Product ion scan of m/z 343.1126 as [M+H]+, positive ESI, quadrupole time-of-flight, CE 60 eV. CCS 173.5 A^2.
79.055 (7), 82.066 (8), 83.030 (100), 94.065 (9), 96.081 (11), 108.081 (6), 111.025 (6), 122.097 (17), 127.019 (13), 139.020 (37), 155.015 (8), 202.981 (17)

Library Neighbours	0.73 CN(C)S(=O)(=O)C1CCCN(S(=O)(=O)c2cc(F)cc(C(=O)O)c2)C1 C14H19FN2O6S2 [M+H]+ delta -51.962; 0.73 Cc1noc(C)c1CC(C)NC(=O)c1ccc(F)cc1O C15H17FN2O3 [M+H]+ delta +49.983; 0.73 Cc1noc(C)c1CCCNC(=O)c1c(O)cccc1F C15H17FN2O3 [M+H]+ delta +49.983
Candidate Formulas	C15H19FN2O4S (+1.1 ppm), C11H24ClN4O2PS (+2.1 ppm), C7H19Cl2F3N8 (-2.5 ppm), C16H20F2N2S2 (+5.0 ppm), C13H23ClO8 (-8.2 ppm); 85 CHNOPSFCl formulas within 10 ppm
Formula	C15H19FN2O4S
Precursor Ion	C15H20FN2O4S+
Fragments	202.981 C7H4FO4S+, 139.020 C7H4FO2+, 96.081 C6H10N+, 94.065 C6H8N+, 82.066 C5H8N+
Smiles	CN1CCC2(CC1)CCN2S(=O)(=O)c1ccc(C(=O)O)cc1F
